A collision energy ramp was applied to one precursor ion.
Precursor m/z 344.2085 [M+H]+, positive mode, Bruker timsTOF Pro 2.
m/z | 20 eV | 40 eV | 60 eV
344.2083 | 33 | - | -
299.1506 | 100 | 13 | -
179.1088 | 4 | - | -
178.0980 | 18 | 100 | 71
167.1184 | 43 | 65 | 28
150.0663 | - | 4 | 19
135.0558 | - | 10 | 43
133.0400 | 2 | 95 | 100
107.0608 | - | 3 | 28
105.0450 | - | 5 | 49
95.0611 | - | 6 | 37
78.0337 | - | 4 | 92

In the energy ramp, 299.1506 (C16H19N4O2+) starts as the base peak and 133.0400 (C7H5N2O+) ends as it.
{"fragments": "299.1506 C16H19N4O2+, 178.0980 C9H12N3O+, 167.1184 C9H15N2O+, 150.0663 C7H8N3O+, 135.0558 C7H7N2O+, 133.0400 C7H5N2O+, 107.0608 C6H7N2+, 105.0450 C6H5N2+", "formula": "C18H25N5O2", "name": "N-ethyl-6-({[(2R,3S)-2-(1-methyl-1H-pyrazol-5-yl)oxan-3-yl]methyl}amino)pyridine-3-carboxamide", "smiles": "c1(NCC2CCCOC2c2ccnn2C)ccc(C(=O)NCC)cn1"}
